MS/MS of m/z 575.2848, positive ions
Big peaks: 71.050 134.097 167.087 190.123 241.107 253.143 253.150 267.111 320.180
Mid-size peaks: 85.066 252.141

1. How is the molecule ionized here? [2M+H]+
2. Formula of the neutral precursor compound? C14H17N5O2
3. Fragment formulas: 190.123 C12H16NO+, 134.097 C9H12N+, 71.050 C4H7O+
4. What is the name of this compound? N-{3-[(2H-1,2,3,4-tetrazol-5-yl)methyl]phenyl}oxane-2-carboxamide
5. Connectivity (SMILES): O=C(Nc1cccc(Cc2nn[nH]n2)c1)C1CCCCO1
6. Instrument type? Bruker timsTOF Pro 2
7. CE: 60 eV
8. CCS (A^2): 239.5
